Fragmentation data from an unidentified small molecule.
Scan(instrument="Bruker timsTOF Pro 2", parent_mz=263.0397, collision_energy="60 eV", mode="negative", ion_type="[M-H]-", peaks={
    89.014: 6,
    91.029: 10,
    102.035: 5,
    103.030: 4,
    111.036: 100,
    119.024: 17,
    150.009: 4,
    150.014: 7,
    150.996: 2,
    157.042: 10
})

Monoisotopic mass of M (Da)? 264.0466
Which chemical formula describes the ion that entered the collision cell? C13H9ClFN2O-
The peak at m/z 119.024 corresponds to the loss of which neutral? C7H6ClF
Molecular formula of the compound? C13H10ClFN2O
Q: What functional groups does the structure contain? amide; benzene ring; pyridine; aryl fluoride; aryl chloride
SMILES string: O=C(Cc1ccc(Cl)cc1)Nc1ccncc1F
